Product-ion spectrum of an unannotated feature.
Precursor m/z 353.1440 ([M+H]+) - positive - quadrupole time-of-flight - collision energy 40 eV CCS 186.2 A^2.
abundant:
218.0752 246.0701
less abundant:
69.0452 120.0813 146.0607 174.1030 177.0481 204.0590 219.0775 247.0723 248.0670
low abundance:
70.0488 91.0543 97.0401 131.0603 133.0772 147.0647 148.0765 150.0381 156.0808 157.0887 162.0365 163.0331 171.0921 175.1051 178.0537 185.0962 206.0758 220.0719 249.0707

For [M+H]+ the neutral molecule weighs 353.1440 - 1.0073 = 352.1367.
There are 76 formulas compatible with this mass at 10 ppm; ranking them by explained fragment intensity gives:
C11H16N10O4 +3.2 ppm, 99%
C19H20N4OS +2.7 ppm, 98%
C16H21FN4O2S -0.6 ppm, 97%
C19H20N4OS and C11H16N10O4 tie on the fragments. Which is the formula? C19H20N4OS (+2.7 ppm, RDBE 12).
Fragment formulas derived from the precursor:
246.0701 C12H12N3OS+, loss of C7H9N
218.0752 C11H12N3S+, loss of C8H9NO
204.0590 C10H10N3S+, loss of C9H11NO
174.1030 C10H12N3+, loss of C9H9NOS
150.0381 C8H8NS+, loss of C11H13N3O
146.0607 C9H8NO+, loss of C10H13N3S
120.0813 C8H10N+, loss of C11H11N3OS
91.0543 C7H7+, loss of C12H14N4OS
Q: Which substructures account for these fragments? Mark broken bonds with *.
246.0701 *C(=O)CSc1nnc(C)n1-c1cccc(C)c1
218.0752 *CSc1nnc(C)n1-c1cccc(C)c1
204.0590 *Sc1nnc(C)n1-c1cccc(C)c1
174.1030 *c1nnc(C)n1-c1cccc(C)c1
Annotated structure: N-methyl-2-{[5-methyl-4-(3-methylphenyl)-4H-1,2,4-triazol-3-yl]sulfanyl}-N-phenylacetamide (C19H20N4OS), c1ccc(C)cc1-n1c(C)nnc1SCC(=O)N(C)c1ccccc1
